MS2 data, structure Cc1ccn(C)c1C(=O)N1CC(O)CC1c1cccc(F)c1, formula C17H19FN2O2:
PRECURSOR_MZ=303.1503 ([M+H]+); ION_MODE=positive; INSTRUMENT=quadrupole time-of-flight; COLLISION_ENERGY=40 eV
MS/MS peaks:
**s (30-100%)** 122.061
**m (5-30%)** 94.066 / 103.055 / 127.055 / 146.053 [C10H7F+] / 147.061 [C10H8F+]
**w (0-5%)** 77.040 / 86.024 [C3H4NO2+] / 96.081 [C6H10N+] / 190.067 [C11H9FNO+]
Ion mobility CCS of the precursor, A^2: 165.4
